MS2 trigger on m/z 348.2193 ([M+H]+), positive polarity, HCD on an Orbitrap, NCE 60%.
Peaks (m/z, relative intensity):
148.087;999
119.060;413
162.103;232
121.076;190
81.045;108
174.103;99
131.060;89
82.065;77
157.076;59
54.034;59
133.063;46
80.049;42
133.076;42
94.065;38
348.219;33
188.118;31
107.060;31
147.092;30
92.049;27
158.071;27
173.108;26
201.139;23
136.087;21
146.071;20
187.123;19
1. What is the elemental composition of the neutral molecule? C21H25N5
2. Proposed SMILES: CC(C)(C)c1nc2ccccc2n1C1CN(c2ccnc(C3CC3)n2)C1
